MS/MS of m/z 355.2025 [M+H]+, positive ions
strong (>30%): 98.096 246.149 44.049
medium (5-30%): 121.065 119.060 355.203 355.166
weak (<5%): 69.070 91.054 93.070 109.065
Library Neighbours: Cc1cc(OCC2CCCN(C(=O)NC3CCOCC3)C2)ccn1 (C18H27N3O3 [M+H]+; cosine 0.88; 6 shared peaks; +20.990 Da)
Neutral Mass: 354.1943
Formula: C21H26N2O3
Diagnostic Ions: 91.054 = benzyl/tropylium
Smiles: C(Oc1cccc(C)n1)C1CCCN(C(=O)Cc2ccccc2OC)C1
Instrument: Orbitrap ID-X
Collision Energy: merged NCE 20/30/60
